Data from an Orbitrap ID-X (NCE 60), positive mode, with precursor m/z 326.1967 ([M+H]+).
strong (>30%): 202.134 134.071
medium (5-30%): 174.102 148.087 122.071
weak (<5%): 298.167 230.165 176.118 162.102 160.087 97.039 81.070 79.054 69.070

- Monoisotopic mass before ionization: 325.1903
- Formula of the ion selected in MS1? C18H24N5O+
- Write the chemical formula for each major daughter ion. 298.167 C16H20N5O+; 230.165 C14H20N3+; 202.134 C12H16N3+; 174.102 C10H12N3+; 148.087 C8H10N3+; 134.071 C7H8N3+; 122.071 C6H8N3+; 69.070 C5H9+
- Can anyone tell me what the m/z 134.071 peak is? C7H8N3+
- Annotated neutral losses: C2H4 (ethylene) to 298.167
- Molecular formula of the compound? C18H23N5O
- How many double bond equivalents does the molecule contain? 10
- What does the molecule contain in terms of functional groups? aniline nitrogen; piperidine; pyrimidine
- Putative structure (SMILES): c1cnc(OCC2CCN(c3cc(C4CCC4)ncn3)CC2)cn1
